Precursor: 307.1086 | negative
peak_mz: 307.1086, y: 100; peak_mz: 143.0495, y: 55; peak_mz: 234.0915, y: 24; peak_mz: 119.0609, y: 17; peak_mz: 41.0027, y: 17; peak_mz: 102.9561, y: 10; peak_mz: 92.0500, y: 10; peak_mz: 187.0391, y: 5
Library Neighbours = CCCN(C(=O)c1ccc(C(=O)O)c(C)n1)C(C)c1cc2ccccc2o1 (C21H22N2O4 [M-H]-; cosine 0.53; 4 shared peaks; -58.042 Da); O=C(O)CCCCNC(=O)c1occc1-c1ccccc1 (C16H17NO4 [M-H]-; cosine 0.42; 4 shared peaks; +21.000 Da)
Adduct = [M-H]-
Candidate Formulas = C16H18F2N2S (0.0 ppm), C18H16N2O3 (-0.7 ppm), C12H17N6O2P (+2.6 ppm), C11H22ClN4O2P (-3.3 ppm); 22 CHNOPSFCl formulas within 5 ppm
Formula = C18H16N2O3
Precursor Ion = C18H15N2O3-
Fragments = 187.0391 C11H7O3-; 143.0495 C10H7O-; 119.0609 C7H7N2-; 92.0500 C6H6N-
Smiles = O=C(O)c1cccc(-c2ccc(CNCc3cccnc3)o2)c1
Instrument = Orbitrap ID-X
Collision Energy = stepped or merged NCE 20/30/60
